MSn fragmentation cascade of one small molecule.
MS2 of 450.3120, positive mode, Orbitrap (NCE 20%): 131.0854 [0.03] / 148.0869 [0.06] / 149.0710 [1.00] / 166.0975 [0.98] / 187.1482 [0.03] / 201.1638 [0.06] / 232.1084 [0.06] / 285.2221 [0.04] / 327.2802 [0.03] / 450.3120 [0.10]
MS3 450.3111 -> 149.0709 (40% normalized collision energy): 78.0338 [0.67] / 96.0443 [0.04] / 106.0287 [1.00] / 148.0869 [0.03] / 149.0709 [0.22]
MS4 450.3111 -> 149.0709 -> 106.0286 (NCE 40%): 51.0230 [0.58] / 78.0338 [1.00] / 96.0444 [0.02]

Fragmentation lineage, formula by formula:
C28H40N3O2+ -(C20H31NO)-> C8H9N2O+ -(C2H5N)-> C6H4NO+
ADDUCT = [M+H]+
FORMULA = C28H39N3O2
SMILES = CCC=CCC=CCC=CCC=CCC=CCCCC(=O)NCCNC(=O)c1cccnc1
NAME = Nicodicosapent
